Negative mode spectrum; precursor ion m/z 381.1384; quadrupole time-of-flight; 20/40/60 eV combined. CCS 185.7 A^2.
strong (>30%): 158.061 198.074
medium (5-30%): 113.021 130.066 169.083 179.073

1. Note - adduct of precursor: [M+HCOO]-
2. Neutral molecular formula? C16H18F2N4O2
3. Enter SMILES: Cn1ccnc1CNC(=O)N1CCOC(c2ccc(F)c(F)c2)C1
